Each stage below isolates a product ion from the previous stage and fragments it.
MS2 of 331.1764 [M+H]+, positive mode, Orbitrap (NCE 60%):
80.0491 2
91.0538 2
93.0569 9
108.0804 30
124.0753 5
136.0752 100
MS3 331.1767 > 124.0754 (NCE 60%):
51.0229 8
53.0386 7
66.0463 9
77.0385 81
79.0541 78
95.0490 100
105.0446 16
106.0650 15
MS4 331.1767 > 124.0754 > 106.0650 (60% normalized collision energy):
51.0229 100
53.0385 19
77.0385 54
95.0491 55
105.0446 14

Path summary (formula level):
C17H23N4O3+ -(C10H13N3O2)-> C7H10NO+ -(H2O)-> C7H8N+
{"formula": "C17H22N4O3", "smiles": "Cc1cc(C)c(CNC(=O)c2n[nH]c3c2CC(C)OC3C)c(=O)[nH]1"}
